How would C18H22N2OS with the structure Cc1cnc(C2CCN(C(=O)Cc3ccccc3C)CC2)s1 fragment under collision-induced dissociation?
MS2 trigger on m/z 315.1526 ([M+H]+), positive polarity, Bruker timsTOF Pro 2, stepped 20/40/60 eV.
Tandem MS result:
100.0221 [8]
105.0704 [64]
166.0693 [27]
181.0802 [12]
183.0960 [100]
315.1537 [88]
